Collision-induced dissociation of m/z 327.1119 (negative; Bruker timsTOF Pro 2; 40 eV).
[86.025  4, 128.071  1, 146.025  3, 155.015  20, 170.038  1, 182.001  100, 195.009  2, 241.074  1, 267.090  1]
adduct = [M-H]-
formula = C15H21ClN2O4
name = 2-({[(4-chloro-2-methoxy-5-methylphenyl)carbamoyl]methyl}(propan-2-yl)amino)acetic acid
smiles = C(=O)(O)CN(CC(=O)Nc1cc(C)c(Cl)cc1OC)C(C)C
